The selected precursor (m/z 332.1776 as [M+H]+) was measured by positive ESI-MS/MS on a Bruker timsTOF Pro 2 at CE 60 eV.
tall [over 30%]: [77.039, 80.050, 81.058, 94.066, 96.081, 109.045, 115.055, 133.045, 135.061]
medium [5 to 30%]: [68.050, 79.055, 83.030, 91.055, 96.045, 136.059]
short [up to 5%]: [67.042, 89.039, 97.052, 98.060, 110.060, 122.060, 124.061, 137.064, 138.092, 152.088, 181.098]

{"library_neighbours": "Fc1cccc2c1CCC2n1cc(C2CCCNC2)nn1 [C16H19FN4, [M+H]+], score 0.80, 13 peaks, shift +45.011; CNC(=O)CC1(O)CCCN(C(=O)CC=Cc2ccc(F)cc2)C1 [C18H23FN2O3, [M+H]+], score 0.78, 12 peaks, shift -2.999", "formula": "C18H22FN3O2", "name": "1-[1-(3,5-dimethyl-1,2-oxazol-4-yl)propyl]-3-[(1R,2S)-2-(3-fluorophenyl)cyclopropyl]urea", "smiles": "CCC(NC(=O)NC1CC1c1cccc(F)c1)c1c(C)noc1C"}
